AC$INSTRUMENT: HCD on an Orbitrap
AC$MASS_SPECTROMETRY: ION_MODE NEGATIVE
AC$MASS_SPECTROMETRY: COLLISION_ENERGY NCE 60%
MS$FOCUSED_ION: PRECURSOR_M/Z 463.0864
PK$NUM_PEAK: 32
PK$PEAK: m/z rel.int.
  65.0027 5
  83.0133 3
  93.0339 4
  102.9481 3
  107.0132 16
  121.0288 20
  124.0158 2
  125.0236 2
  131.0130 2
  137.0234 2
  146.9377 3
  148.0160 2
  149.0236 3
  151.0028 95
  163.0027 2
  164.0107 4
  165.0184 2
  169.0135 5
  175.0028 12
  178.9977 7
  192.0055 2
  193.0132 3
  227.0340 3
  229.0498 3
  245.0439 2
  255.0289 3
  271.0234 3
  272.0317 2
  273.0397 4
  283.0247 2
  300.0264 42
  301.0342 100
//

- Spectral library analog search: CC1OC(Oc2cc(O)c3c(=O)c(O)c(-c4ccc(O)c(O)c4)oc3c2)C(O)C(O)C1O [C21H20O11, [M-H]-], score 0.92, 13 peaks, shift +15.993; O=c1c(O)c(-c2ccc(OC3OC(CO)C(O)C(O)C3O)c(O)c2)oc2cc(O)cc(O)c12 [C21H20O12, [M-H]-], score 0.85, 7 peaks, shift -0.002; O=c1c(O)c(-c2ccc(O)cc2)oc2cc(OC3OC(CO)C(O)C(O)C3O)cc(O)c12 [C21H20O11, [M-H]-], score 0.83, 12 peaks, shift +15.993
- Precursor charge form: [M-H]-
- MolecularFormula: C21H20O12
- Which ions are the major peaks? 301.0342 C15H9O7-, 300.0264 C15H8O7-, 273.0397 C14H9O6-, 175.0028 C9H3O4-, 164.0107 C8H4O4-, 151.0028 C7H3O4-, 107.0132 C6H3O2-, 65.0027 C4HO-
- Which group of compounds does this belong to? Flavonoids
- Natural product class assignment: Shikimates and Phenylpropanoids / Flavonoids
- Structure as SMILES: O=c1c(O)c(-c2ccc(O)c(O)c2)oc2cc(OC3OC(CO)C(O)C(O)C3O)cc(O)c12
- State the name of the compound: Quercimeritrin
